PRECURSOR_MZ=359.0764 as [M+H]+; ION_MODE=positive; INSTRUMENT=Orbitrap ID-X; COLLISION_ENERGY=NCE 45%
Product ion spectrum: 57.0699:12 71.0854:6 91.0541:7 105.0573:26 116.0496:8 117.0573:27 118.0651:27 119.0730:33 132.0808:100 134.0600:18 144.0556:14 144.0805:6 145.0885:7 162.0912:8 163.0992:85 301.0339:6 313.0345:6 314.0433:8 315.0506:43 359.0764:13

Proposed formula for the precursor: C16H15ClF3N2O2+
Neutral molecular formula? C16H14ClF3N2O2
What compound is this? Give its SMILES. FC(F)(F)c1cnc(Oc2ccc(N3CCOCC3)cc2)c(Cl)c1
Identified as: 4-(4-{[3-chloro-5-(trifluoromethyl)-2-pyridinyl]oxy}phenyl)morpholine
